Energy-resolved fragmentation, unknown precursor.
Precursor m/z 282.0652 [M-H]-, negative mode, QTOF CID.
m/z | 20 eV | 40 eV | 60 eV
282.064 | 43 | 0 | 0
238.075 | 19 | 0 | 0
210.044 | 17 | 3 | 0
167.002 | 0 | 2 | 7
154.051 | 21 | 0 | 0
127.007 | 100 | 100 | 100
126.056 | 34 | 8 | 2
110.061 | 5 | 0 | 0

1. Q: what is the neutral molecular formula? C12H14ClN3O3
2. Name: 1-{[(5-chloropyridin-2-yl)carbamoyl]methyl}pyrrolidine-2-carboxylic acid
3. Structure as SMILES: O=C(CN1CCCC1C(=O)O)Nc1ccc(Cl)cn1
